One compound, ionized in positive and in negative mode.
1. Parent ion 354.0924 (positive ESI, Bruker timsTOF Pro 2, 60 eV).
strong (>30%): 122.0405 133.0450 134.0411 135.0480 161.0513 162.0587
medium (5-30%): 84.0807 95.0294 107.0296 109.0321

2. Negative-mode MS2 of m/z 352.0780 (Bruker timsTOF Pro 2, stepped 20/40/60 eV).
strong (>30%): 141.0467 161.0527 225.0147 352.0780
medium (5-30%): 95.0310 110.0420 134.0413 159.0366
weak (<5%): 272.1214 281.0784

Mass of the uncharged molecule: 353.0851 from 354.0924 as [M+H]+, 353.0853 from 352.0780 as [M-H]-.
- Which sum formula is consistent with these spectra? C15H16FN3O4S
- Note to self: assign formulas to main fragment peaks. from the [M+H]+ precursor, 161.0513 C9H6FN2+, 95.0294 C6H4F+, 84.0807 C5H10N+
- Structure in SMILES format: c1nn(-c2ccccc2F)cc1S(=O)(=O)N1CCCCC1C(=O)O
